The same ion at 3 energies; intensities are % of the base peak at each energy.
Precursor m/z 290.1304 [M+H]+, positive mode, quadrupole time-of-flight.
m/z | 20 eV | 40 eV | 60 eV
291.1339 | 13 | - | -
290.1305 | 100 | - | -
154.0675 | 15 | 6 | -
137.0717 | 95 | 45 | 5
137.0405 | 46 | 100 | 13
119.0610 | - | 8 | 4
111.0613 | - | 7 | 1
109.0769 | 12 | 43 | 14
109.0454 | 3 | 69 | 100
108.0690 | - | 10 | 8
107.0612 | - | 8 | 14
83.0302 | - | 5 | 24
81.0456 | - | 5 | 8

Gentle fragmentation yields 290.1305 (C15H17FN3O2+) as the main ion, while stronger fragmentation makes 109.0454 (C7H6F+) the main ion.
1. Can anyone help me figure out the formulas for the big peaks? 154.0675 C8H9FNO+; 137.0405 C8H6FO+; 109.0454 C7H6F+
2. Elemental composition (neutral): C15H16FN3O2
3. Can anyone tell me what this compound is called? 3-fluoro-N-[3-(1H-imidazol-2-yl)oxolan-3-yl]-2-methylbenzamide
4. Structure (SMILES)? Cc1c(F)cccc1C(=O)NC1(c2ncc[nH]2)CCOC1
